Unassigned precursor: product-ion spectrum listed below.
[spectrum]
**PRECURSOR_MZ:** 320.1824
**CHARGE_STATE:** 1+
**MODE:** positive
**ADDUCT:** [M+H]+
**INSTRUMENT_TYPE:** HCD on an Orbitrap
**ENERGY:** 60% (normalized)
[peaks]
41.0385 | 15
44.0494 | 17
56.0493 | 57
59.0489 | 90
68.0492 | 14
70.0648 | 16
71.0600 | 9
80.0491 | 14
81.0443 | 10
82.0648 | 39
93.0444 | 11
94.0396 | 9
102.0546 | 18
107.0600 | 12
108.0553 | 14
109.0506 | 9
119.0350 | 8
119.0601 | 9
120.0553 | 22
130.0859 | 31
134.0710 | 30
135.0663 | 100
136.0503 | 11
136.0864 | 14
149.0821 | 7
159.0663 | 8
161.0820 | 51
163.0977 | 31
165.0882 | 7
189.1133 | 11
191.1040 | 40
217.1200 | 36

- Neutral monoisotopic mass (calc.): 319.1757
- For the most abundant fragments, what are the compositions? 191.1040 C8H11N6+; 59.0489 C3H7O+; 56.0493 C3H6N+
- Suggest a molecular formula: C14H21N7O2
- IHD? 8
- Which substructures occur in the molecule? amide; aniline nitrogen; piperazine; pyrimidine
- Compound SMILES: CCOCC(=O)N1CCN(c2ncnc3c2nnn3CC)CC1
